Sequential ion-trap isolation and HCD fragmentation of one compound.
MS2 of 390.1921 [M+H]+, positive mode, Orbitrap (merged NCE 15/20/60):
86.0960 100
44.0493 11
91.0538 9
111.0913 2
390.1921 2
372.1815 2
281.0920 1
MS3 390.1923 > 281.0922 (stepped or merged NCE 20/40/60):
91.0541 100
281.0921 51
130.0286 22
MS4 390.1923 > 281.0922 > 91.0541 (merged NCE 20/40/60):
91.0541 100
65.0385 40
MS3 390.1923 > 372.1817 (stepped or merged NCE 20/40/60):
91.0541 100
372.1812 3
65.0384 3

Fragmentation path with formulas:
C22H24N5O2+ -(C8H13)-> C14H11N5O2+ -(C7H4N5O2)-> C7H7+
C22H24N5O2+ -(H2O)-> C22H22N5O+
1. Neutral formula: C22H23N5O2
2. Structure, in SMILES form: CC(C)CC(N)c1noc(-c2nn(Cc3ccccc3)c(=O)c3ccccc23)n1
